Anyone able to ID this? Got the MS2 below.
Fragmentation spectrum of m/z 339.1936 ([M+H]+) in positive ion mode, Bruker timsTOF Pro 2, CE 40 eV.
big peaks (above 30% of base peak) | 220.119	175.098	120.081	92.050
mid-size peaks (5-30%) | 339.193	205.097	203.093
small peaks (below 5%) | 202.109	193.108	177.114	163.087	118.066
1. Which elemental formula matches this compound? C18H22N6O
2. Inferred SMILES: CC(Cc1cccnc1)NC(=O)c1cc(C(C)(C)C)n2ncnc2n1
